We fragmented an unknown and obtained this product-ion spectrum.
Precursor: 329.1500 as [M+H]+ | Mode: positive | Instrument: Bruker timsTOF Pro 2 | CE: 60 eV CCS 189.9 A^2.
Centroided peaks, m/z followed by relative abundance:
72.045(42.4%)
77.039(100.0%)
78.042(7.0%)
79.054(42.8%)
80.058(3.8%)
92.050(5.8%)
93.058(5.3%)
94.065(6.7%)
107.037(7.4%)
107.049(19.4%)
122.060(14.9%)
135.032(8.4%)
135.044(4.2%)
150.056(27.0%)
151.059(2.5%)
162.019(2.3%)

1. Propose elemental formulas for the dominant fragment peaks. 79.054 C6H7+, 77.039 C6H5+, 72.045 C3H6NO+
2. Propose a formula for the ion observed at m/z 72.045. C3H6NO+
3. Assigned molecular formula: C18H20N2O4
4. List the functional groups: amide; methoxy; benzene ring; furan
5. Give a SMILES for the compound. COc1cc(C(=O)N(C)C)ccc1NC(=O)C1CC1c1ccco1
